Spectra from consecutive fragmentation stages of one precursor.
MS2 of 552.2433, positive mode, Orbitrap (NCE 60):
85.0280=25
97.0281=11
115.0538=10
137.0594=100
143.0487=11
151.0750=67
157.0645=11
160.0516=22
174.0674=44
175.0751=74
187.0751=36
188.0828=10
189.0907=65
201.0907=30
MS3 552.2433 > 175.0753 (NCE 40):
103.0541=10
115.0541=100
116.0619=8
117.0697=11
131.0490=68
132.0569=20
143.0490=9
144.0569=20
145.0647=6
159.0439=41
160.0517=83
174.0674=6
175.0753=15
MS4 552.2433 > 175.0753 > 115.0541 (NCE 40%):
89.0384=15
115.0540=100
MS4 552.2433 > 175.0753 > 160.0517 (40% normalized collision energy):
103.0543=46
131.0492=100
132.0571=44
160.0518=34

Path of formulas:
C27H38NO11+ -(C16H27NO9)-> C11H11O2+ -(C2H4O2)-> C9H7+
C27H38NO11+ -(C16H27NO9)-> C11H11O2+ -(CH3)-> C10H8O2+
- Precursor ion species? [M+NH4]+
- Based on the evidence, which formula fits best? C27H34O11
- Natural-product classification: Shikimates and Phenylpropanoids > Lignans
- Propose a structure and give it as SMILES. C12COC(c3ccc(OC4OC(CO)C(O)C(O)C4O)c(OC)c3)C1COC2c1ccc(OC)c(OC)c1
- Name: Phillyrin
